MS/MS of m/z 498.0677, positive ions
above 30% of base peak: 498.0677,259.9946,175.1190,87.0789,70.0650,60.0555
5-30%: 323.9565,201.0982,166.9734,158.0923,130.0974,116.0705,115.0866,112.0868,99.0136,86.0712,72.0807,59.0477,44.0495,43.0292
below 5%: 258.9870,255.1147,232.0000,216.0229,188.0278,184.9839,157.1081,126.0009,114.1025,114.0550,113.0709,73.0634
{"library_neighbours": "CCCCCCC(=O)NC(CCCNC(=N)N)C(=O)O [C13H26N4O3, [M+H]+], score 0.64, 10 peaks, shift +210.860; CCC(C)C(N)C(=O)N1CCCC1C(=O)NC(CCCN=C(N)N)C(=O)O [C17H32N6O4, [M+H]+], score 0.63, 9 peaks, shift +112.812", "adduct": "[M+H]+", "formula": "C17H19N7O5S3", "fragments": "175.1190 C6H15N4O2+; 87.0789 C3H9N3+; 70.0650 C4H8N+", "class": "Organic acids and derivatives > Carboxylic acids and derivatives > Amino acids, peptides, and analogues", "smiles": "NC(N)=NCCCC(NC(=O)c1sccc1NS(=O)(=O)c1cccc2nsnc12)C(=O)O", "instrument": "Orbitrap ID-X", "collision_energy": "stepped or merged NCE 20/45/60"}
